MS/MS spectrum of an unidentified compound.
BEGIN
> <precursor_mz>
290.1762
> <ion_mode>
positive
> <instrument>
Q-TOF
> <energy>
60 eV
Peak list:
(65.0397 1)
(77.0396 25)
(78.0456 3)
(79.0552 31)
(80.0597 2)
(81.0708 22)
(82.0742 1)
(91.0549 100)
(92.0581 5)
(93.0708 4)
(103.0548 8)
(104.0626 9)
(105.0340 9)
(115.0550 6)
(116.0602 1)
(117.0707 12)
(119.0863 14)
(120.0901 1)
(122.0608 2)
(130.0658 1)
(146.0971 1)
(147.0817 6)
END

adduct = [M+H]+
neutral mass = 289.1678
precursor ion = C17H24NO3+
fragments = 119.0863 C9H11+; 91.0549 C7H7+; 81.0708 C6H9+; 79.0552 C6H7+; 77.0396 C6H5+
diagnostic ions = 105.0340 = benzoyl; 91.0549 = benzyl/tropylium; 77.0396 = phenyl
formula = C17H23NO3
rdbe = 7
groups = carboxylic acid, amide, benzene ring
smiles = CC(C)c1cccc(C(=O)NC2CCC(C(=O)O)CC2)c1
